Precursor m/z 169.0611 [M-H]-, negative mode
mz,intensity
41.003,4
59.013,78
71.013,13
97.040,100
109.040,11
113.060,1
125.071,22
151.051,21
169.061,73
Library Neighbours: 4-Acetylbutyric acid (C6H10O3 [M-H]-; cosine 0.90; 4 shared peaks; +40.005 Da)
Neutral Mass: 170.0691
Candidate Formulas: C5H12F2N2S (-3.2 ppm), C7H10N2O3 (-4.5 ppm)
Formula: C7H10N2O3
Fragments: 151.051 C7H7N2O2-; 125.071 C6H9N2O-; 109.040 C5H5N2O-; 97.040 C4H5N2O-; 71.013 C3H3O2-; 59.013 C2H3O2-; 41.003 C2HO-
Smiles: CC1=NNC(=O)C1CCC(=O)O
Instrument: Orbitrap ID-X
Collision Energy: NCE 20%
